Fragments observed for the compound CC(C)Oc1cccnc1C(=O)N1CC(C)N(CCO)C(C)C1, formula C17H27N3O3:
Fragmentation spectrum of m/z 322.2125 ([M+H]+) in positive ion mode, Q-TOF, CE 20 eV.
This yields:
322.213 100 C17H28N3O3+
280.167 17 C14H22N3O3+
265.156 12 C14H21N2O3+
262.157 11 C14H20N3O2+
223.110 11
222.128 6
221.130 17 C12H17N2O2+
179.083 21 C9H11N2O2+
CCS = 179.7
